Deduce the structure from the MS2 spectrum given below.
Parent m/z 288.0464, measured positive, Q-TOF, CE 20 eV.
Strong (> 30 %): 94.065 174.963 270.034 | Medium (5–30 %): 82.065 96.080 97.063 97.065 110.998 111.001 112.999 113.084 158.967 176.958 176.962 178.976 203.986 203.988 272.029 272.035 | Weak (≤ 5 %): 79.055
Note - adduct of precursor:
[M+H]+
Give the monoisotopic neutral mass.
287.0383
What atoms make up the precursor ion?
C12H15ClNO3S+
Can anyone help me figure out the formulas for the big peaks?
270.034 C12H13ClNO2S+; 174.963 C6H4ClO2S+; 113.084 C6H11NO+; 96.080 C6H10N+; 94.065 C6H8N+
Propose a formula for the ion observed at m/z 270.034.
C12H13ClNO2S+
Which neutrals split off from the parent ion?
H2O (water) to 270.034
State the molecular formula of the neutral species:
C12H14ClNO3S
Rings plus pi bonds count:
6
Moieties:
alcohol; sulfonamide; benzene ring; pyrrolidine; aryl chloride
Report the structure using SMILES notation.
O=S(=O)(c1cccc(Cl)c1)N1CC(O)C2(CC2)C1
